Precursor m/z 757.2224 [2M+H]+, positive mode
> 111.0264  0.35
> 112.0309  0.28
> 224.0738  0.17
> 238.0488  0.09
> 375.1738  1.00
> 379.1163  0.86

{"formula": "C18H22N2O3S2", "fragments": "224.0738 C11H14NO2S+, 112.0309 C9H4+, 111.0264 C6H7S+", "smiles": "CC(=O)N1c2ccc(S(=O)(=O)N(C)Cc3sccc3C)cc2CC1C", "instrument": "Bruker timsTOF Pro 2", "collision_energy": "40 eV", "ccs": "270.7"}
